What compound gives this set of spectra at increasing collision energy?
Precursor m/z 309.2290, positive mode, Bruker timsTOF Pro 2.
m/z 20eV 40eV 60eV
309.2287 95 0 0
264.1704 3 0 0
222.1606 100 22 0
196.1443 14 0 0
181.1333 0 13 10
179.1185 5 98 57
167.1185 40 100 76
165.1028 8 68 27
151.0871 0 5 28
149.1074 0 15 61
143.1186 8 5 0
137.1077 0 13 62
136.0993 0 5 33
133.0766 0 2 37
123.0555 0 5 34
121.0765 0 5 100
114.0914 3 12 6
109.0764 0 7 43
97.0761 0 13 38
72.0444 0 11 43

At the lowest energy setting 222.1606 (C12H20N3O+) is the base peak; at the highest, 121.0765 (C7H9N2+) is.
- What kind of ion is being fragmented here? [M+H]+
- Which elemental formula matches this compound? C16H28N4O2
- Candidate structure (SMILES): CCn1ccnc1C1OCCC1CNC(C)CC(=O)N(C)C
